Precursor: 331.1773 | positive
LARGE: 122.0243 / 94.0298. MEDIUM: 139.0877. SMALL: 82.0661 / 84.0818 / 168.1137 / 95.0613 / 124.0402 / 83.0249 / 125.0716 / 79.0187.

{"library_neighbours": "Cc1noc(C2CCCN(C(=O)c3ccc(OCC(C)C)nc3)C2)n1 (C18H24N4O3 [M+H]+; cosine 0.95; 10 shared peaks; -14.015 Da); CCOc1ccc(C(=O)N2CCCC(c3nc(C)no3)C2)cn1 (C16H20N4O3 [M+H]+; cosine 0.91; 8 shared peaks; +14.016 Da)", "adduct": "[M+H]+", "neutral_mass": "330.1692", "candidate_formulas": "C17H22N4O3 (+2.5 ppm), C16H27ClN2O3 (-3.0 ppm), C15H19FN8 (-5.0 ppm), C10H27N4O6P (+9.7 ppm); 39 CHNOPSFCl formulas within 10 ppm", "formula": "C17H22N4O3", "diagnostic_ions": "84.0818 = tetrahydropyridinium (piperidine type)", "smiles": "c1(C(=O)N2CCCC(c3nc(C)no3)C2)ccc(OC(C)C)nc1", "instrument": "Bruker timsTOF Pro 2", "collision_energy": "60 eV", "ccs": "181.8"}
